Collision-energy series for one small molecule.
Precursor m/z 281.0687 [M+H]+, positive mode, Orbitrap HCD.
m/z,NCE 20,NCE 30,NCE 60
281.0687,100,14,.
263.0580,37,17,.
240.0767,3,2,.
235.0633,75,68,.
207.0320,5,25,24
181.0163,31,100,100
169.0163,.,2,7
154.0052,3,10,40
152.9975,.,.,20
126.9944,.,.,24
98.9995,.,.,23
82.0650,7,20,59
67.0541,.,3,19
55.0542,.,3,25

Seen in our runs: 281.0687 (C13H14ClN2O3+) tops the low-energy scan, 181.0163 (C8H6ClN2O+) tops the high-energy scan.
FRAGMENTS	263.0580 C13H12ClN2O2+, 235.0633 C12H12ClN2O+, 207.0320 C10H8ClN2O+, 181.0163 C8H6ClN2O+, 154.0052 C7H5ClNO+, 82.0650 C5H8N+, 67.0541 C5H7+, 55.0542 C4H7+
FORMULA	C13H13ClN2O3
SMILES	O=C(O)C1CCN(c2noc3ccc(Cl)cc23)CC1
